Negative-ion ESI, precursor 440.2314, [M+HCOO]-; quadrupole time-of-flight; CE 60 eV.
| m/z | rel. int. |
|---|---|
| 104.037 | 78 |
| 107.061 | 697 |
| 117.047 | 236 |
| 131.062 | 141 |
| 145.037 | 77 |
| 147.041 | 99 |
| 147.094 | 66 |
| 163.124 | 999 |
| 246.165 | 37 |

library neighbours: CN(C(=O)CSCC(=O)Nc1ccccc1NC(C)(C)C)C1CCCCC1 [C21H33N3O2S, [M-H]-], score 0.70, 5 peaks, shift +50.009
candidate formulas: C22H29N5O2 (+2.7 ppm), C19H35F2NO3S (+6.6 ppm), C15H34FN7S2 (+7.8 ppm); 38 CHNOPSFCl formulas within 10 ppm
formula: C22H29N5O2
smiles: CC(C)Cn1ncc(C(=O)NC2CCN(c3ccccc3C(N)=O)C2)c1C1CC1
name: N-[1-(2-carbamoylphenyl)pyrrolidin-3-yl]-5-cyclopropyl-1-(2-methylpropyl)-1H-pyrazole-4-carboxamide
